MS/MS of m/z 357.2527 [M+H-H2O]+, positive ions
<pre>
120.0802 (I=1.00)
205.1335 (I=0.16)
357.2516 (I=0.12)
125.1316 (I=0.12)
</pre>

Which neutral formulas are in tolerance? C17H35ClN6O (-0.3 ppm), C22H34N2O3 (-2.6 ppm), C18H30N8O (+4.6 ppm); 11 CHNOPSFCl formulas within 5 ppm
Deduce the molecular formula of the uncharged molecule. C22H34N2O3
What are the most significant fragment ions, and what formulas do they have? 205.1335 C12H17N2O+, 125.1316 C9H17+, 120.0802 C8H10N+
Annotation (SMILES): CC(CO)NC(=O)C(Cc1ccccc1)NC(=O)C1CCC(C(C)C)CC1
MS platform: Orbitrap ID-X
Which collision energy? NCE 30%
